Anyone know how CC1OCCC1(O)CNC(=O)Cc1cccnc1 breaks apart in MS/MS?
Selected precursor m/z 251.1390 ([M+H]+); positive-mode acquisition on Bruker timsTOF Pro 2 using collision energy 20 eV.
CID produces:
70.0650 22 C4H8N+
96.0812 25 C6H10N+
97.0650 999 C6H9O+
120.0450 251 C7H6NO+
137.0715 155 C7H9N2O+
149.0715 50 C8H9N2O+
189.1024 47 C11H13N2O+
233.1293 109 C13H17N2O2+
251.1395 970 C13H19N2O3+
CCS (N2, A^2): 165.9
